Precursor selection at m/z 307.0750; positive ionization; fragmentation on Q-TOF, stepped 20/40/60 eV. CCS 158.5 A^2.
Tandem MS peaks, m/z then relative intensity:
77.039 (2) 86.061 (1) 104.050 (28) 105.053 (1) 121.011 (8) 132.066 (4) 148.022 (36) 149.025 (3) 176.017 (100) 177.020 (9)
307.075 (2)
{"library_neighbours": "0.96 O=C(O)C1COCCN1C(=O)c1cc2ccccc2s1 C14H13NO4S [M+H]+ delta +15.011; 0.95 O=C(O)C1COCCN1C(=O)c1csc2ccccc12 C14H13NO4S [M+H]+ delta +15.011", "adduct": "[M+H]+", "formula": "C14H14N2O4S", "fragments": "176.017 C9H6NOS+; 148.022 C8H6NS+; 132.066 C5H10NO3+", "smiles": "C1C(C(=O)O)OCCN1C(=O)c1sccc1-n1cccc1", "name": "4-[3-(1H-pyrrol-1-yl)thiophene-2-carbonyl]morpholine-2-carboxylic acid"}
